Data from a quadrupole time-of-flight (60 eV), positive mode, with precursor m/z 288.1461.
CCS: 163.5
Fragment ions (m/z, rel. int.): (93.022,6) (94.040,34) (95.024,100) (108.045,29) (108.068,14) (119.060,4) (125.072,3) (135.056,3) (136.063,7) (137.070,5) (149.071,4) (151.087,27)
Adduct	[M+H]+
Fragments	151.087 C8H11N2O+, 149.071 C8H9N2O+, 137.070 C7H9N2O+, 119.060 C7H7N2+, 108.068 C6H8N2+, 108.045 C6H6NO+, 95.024 C4H3N2O+, 94.040 C4H4N3+
Formula	C14H17N5O2
Smiles	O(C)c1ccnc(N2CCN(C(=O)c3cc[nH]n3)CC2)c1
